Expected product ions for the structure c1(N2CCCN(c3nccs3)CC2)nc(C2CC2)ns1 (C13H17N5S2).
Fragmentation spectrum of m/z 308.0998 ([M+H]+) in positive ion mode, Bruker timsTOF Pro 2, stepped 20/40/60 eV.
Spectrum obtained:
# m/z rel_int Annotation
1 86.0060 79 C3H4NS+
2 87.0022 33 C2H3N2S+
3 100.0217 71
4 101.0183 33 C3H5N2S+
5 111.0013 86 C4H3N2S+
6 113.0172 372 C4H5N2S+
7 115.0328 73 C4H7N2S+
8 127.0327 136 C5H7N2S+
9 139.0328 139 C6H7N2S+
10 141.0484 274 C6H9N2S+
11 154.0434 80 C6H8N3S+
12 167.0647 65 C8H11N2S+
13 168.0615 30
14 180.0586 49 C8H10N3S+
15 182.0752 229 C8H12N3S+
16 308.1001 999 C13H18N5S2+
Ion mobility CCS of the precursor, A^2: 160.6
